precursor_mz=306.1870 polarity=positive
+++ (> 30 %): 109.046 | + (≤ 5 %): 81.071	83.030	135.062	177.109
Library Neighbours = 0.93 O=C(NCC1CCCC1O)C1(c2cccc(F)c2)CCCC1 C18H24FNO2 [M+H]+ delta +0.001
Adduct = [M+H]+
Formula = C18H24FNO2
Diagnostic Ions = 109.046 = fluorobenzyl
Smiles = O=C(NC(c1ccc(F)cc1)C1CCCC1)C1CCOCC1
Instrument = Bruker timsTOF Pro 2
Collision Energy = 40 eV
Ccs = 175.1
